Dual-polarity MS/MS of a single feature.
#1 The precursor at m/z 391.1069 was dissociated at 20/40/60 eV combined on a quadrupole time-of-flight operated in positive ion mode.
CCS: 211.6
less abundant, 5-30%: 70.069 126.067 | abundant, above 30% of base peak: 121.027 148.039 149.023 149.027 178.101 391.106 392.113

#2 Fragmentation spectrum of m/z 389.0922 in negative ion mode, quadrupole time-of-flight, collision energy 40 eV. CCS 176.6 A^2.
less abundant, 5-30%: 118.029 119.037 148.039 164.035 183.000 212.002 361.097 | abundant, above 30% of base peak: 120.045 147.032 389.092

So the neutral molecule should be 390.0996 from 391.1069 as [M+H]+, 390.0995 from 389.0922 as [M-H]-.
1. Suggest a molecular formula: C17H18N4O5S
2. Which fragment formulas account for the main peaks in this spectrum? from the [M+H]+ precursor, 148.039 C8H6NO2+
3. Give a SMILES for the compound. c1(=O)c2c(ncn1CC)CN(S(=O)(=O)c1ccc3c(c1)NC(=O)CO3)CC2
